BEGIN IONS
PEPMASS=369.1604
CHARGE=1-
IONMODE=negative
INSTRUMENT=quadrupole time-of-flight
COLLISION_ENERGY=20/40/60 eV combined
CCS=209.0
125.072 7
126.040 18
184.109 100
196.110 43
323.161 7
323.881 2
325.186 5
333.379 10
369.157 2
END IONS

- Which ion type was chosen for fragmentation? [M+HCOO]-
- State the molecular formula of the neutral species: C15H24N4O2S
- Suggested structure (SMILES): CC(=O)N1CCC(NC(=O)NCC(C)c2nc(C)cs2)CC1
- Compound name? 1-(1-acetylpiperidin-4-yl)-3-[2-(4-methyl-1,3-thiazol-2-yl)propyl]urea
